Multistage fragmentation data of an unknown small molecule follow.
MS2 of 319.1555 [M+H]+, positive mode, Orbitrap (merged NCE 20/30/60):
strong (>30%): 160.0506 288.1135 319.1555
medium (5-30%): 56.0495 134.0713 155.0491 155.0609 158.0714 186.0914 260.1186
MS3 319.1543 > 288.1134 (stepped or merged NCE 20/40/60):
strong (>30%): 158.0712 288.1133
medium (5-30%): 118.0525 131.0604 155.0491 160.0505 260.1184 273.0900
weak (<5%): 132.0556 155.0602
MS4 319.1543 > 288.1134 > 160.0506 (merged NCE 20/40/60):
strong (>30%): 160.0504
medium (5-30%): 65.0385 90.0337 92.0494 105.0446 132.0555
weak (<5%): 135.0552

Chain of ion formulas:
C19H19N4O+ -(CH5N)-> C18H14N3O+
Q: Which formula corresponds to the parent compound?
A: C19H18N4O
Q: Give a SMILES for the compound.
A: CNC(=O)C1=C(C)Nc2nc3ccccc3n2C1c1ccccc1
